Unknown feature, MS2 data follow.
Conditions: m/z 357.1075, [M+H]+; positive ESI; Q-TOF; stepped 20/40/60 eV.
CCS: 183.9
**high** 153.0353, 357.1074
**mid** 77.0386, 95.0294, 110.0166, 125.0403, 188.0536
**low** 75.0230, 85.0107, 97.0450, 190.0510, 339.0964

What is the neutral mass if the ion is [M+H]+? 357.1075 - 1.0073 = 356.1002 Da.
110 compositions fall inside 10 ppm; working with C19H17FN2O2S (+2.1 ppm; RDBE 12).
Fragments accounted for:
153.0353 C8H6FO2+, loss of C11H12N2S
125.0403 C7H6FO+, loss of C12H12N2OS
110.0166 C6H3FO+, loss of C13H15N2OS
95.0294 C6H4F+, loss of C13H14N2O2S
77.0386 C6H5+, loss of C13H13FN2O2S; phenyl
Fragment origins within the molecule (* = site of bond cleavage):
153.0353 *C(=O)c1ccc(OC)c(F)c1
125.0403 *c1ccc(OC)c(F)c1
110.0166 *Oc1ccc(*)cc1F
95.0294 *c1ccc(*)c(F)c1
The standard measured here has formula C19H17FN2O2S and structure COc1ccc(C(=O)NCCc2csc(-c3ccccc3)n2)cc1F.
